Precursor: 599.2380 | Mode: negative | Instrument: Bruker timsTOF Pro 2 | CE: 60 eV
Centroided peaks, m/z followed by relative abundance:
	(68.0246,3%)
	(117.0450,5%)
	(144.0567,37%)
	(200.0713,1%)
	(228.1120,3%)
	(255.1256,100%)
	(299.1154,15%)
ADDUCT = [2M-H]-
FORMULA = C15H16N4O3
FRAGMENTS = 299.1154 C15H15N4O3-, 255.1256 C14H15N4O-, 144.0567 C8H6N3-
SMILES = O=C(O)C1CCCN(C(=O)c2cccc(-n3cncn3)c2)C1
